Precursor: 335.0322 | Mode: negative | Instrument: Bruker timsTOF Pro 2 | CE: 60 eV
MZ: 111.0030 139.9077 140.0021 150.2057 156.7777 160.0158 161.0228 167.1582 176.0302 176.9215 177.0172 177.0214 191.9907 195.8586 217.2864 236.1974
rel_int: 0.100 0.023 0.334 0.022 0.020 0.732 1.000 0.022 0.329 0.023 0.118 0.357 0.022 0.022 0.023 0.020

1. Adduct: [M-H]-
2. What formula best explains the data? C12H11F3N2O4S
3. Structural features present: phenol, sulfonamide, benzene ring, trifluoromethyl
4. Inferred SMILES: Cc1noc(C)c1NS(=O)(=O)c1cc(O)cc(C(F)(F)F)c1
